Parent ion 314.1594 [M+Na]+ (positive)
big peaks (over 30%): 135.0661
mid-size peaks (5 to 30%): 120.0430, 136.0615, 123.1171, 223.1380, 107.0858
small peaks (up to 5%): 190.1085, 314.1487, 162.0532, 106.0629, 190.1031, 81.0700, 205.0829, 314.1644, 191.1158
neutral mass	291.1695
formula	C14H21N5O2
fragments	190.1085 C9H12N5+; 162.0532 C7H9NNaO2+; 136.0615 C5H6N5+; 135.0661 C6H7N4+; 120.0430 C5H7NNaO+; 106.0629 C5H9NNa+
smiles	O=C1CCCCN1CC(=O)N1CCCC1Cn1ccnn1
name	1-{2-oxo-2-[(2S)-2-[(1H-1,2,3-triazol-1-yl)methyl]pyrrolidin-1-yl]ethyl}piperidin-2-one
instrument	Bruker timsTOF Pro 2
collision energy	40 eV
ccs	167.2
